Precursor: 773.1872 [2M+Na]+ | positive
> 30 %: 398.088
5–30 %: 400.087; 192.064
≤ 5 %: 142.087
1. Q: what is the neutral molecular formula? C18H18ClN3O4
2. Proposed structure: Cc1cc(Cl)cc2cc(-c3noc(CN4CCCCC(O)C4=O)n3)oc12
3. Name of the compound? 1-{[3-(5-chloro-7-methyl-1-benzofuran-2-yl)-1,2,4-oxadiazol-5-yl]methyl}-3-hydroxyazepan-2-one
4. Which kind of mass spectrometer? Bruker timsTOF Pro 2
5. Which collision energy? stepped 20/40/60 eV
6. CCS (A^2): 259.9
